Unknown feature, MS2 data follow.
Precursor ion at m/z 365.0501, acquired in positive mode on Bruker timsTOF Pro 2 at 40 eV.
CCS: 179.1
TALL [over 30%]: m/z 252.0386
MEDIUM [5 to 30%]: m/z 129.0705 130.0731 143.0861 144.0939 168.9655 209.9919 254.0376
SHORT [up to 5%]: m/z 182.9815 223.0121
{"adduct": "[M+H]+", "formula": "C16H17BrN2O3", "smiles": "CC1CC(c2ccc(Br)cc2)CN1Cc1nc(C(=O)O)co1"}
